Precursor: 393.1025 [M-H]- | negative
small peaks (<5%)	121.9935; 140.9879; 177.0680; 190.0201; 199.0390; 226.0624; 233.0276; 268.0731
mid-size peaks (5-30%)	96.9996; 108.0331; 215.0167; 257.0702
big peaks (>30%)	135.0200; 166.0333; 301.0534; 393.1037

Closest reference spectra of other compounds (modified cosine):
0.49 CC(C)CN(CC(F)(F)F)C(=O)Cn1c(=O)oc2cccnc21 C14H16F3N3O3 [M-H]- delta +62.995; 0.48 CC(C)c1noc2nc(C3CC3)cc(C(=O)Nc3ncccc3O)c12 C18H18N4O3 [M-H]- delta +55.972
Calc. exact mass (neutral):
394.1100
Molecular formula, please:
C20H18N4O3S
What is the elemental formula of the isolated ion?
C20H17N4O3S-
Which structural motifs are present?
amide, pyridine, thiophene
Q: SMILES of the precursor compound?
O=C(Nc1ncccc1OCc1ccncc1)c1ccc(NC(=O)C2CC2)s1
Instrument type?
Bruker timsTOF Pro 2
CE:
20/40/60 eV combined
Collision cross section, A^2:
198.1
